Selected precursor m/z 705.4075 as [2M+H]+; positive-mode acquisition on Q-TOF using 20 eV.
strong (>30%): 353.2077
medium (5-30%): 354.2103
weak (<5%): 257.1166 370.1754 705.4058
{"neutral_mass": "352.1998", "formula": "C18H28N2O5", "fragments": "353.2077 C18H29N2O5+", "rdbe": "6", "groups": "carboxylic acid, amide, lactam, morpholine", "smiles": "O=C(O)CC1CN(C(=O)C2CC(=O)N(C3CCCCCC3)C2)CCO1"}
